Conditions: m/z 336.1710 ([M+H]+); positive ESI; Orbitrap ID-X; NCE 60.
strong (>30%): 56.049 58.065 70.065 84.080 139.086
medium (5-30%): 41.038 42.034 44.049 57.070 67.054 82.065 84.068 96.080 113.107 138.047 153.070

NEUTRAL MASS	335.1645
PRECURSOR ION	C17H23FN3O3+
FRAGMENTS	139.086 C7H11N2O+; 84.080 C5H10N+; 70.065 C4H8N+; 58.065 C3H8N+; 56.049 C3H6N+
FORMULA	C17H22FN3O3
RDBE	8
GROUPS	lactam; methoxy; urea; benzene ring; piperazine; aryl fluoride
SMILES	COc1ccc(CCNC(=O)N2CCN(C3CC3)C(=O)C2)cc1F
